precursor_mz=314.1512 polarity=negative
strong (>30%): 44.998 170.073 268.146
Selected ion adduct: [M+HCOO]-. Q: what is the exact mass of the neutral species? 269.1528. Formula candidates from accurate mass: C8H21ClFN7 (-0.4 ppm), C16H19N3O (+0.7 ppm), C8H23N5O3S (+3.1 ppm); 4 CHNOPSFCl formulas within 5 ppm. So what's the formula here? C16H19N3O. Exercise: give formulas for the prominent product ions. 268.146 C16H18N3O-; 170.073 C10H8N3-. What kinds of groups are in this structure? alcohol, benzene ring, pyrimidine. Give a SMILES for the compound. OC1CCCCC1Nc1ccnc(-c2ccccc2)n1. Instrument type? Orbitrap ID-X. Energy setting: merged NCE 15/20/60.
